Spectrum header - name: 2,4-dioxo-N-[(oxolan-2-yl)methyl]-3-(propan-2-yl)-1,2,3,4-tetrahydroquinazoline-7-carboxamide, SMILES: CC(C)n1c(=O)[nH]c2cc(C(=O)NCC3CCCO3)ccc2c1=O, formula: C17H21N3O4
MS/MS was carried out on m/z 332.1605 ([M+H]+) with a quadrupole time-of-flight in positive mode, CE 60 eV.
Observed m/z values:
ABUNDANT (>30%): 106.029,118.029,161.035 [C8H5N2O2+],189.032
LESS ABUNDANT (5-30%): 90.034,105.045,133.040 [C7H5N2O+]
